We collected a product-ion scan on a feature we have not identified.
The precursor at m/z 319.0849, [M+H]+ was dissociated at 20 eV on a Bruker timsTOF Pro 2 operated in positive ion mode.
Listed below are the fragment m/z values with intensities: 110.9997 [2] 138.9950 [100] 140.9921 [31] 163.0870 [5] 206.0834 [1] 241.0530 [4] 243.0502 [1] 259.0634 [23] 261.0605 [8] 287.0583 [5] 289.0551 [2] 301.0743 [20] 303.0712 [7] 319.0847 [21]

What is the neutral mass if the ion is [M+H]+? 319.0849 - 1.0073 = 318.0776 Da.
75 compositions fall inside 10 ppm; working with C16H15ClN2O3 (+1.6 ppm; RDBE 10).
Breaking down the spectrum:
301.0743 C16H14ClN2O2+, loss of water (H2O)
287.0583 C15H12ClN2O2+, loss of methanol (CH4O)
259.0634 C14H12ClN2O+, loss of C2H4O2
241.0530 C14H10ClN2+, loss of C2H6O3
163.0870 C9H11N2O+, loss of C7H5ClO2
138.9950 C7H4ClO+, loss of C9H12N2O2
Structural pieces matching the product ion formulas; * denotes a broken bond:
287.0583 *C(=O)CNc1ccccc1NC(=O)c1ccc(Cl)cc1
259.0634 *CNc1ccccc1NC(=O)c1ccc(Cl)cc1
138.9950 *C(=O)c1ccc(Cl)cc1
Formula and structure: C16H15ClN2O3; COC(=O)CNc1ccccc1NC(=O)c1ccc(Cl)cc1
